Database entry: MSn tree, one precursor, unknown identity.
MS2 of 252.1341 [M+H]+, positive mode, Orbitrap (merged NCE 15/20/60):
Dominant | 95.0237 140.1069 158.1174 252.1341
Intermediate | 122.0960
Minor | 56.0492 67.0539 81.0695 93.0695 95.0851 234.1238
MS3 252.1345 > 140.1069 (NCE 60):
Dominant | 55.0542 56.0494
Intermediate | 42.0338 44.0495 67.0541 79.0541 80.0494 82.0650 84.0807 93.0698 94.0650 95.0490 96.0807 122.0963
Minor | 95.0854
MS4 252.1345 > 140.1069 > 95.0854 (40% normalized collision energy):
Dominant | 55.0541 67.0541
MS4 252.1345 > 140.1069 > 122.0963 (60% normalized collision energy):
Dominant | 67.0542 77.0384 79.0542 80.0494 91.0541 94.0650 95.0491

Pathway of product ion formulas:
C12H18N3O3+ -(C4H4N2O2)-> C8H14NO+ -(CH3NO)-> C7H11+
C12H18N3O3+ -(C4H4N2O2)-> C8H14NO+ -(H2O)-> C8H12N+
formula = C12H17N3O3
smiles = O=C(O)CCC1CCN(C(=O)c2cn[nH]c2)CC1
